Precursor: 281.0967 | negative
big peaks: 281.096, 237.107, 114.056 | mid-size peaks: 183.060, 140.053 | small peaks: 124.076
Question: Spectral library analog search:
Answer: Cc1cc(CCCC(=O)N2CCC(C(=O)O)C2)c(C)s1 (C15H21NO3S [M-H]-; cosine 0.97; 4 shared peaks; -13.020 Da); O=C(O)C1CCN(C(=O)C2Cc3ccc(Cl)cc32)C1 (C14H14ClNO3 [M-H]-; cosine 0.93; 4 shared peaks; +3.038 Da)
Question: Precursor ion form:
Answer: [M-H]-
Question: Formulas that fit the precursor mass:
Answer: C13H18N2O3S (+0.6 ppm), C11H20FO5P (+2.6 ppm), C8H19ClN6OS (+3.6 ppm), C11H17F3N2OS (+9.2 ppm); 33 CHNOPSFCl formulas within 10 ppm
Question: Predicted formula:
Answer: C13H18N2O3S
Question: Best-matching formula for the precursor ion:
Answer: C13H17N2O3S-
Question: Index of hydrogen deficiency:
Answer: 6
Question: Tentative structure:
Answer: C1CC(C(=O)O)CN1C(=O)CCCc1csc(C)n1
Question: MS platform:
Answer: Bruker timsTOF Pro 2
Question: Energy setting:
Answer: 20 eV
Question: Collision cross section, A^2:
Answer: 179.3
